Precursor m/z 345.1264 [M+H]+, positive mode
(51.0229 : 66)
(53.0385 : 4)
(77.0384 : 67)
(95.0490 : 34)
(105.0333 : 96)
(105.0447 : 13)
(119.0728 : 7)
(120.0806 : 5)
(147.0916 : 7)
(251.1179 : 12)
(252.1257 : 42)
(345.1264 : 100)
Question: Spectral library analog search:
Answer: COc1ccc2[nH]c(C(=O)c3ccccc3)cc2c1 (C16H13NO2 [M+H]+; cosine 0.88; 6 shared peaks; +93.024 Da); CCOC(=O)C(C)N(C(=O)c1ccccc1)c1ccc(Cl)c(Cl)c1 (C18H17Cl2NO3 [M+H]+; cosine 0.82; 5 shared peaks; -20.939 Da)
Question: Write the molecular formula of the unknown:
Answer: C18H20N2O3S
Question: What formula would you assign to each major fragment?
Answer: 252.1257 C16H16N2O+, 251.1179 C16H15N2O+, 119.0728 C8H9N+, 105.0333 C7H5O+, 77.0384 C6H5+
Question: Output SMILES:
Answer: CCS(=O)(=O)Nc1ccc2c(c1)CN(C(=O)c1ccccc1)CC2
Question: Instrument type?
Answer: Orbitrap ID-X, MSn scans merged into one pseudo-MS2
Question: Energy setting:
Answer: merged NCE 20/40/45/60
